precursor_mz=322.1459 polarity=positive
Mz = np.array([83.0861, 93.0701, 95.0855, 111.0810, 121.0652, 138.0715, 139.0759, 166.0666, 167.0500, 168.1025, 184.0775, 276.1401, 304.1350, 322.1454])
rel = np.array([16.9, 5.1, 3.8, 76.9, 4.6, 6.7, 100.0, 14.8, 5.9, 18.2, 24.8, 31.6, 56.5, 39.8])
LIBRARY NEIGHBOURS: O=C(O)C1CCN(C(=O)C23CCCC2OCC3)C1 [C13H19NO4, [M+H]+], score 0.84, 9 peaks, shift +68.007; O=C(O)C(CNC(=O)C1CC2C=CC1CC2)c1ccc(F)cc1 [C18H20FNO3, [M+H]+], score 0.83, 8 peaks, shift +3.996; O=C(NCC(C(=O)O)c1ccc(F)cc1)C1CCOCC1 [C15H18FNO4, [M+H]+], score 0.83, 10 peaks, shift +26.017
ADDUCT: [M+H]+
NEUTRAL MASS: 321.1376
FORMULA: C17H20FNO4
NEUTRAL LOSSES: H2O (water) to 304.1350
GROUPS: carboxylic acid, amide, benzene ring, aryl fluoride
SMILES: O=C(O)C(CNC(=O)C12CCCC1OCC2)c1ccc(F)cc1
INSTRUMENT: Bruker timsTOF Pro 2
COLLISION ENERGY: 20 eV
CCS: 170.4
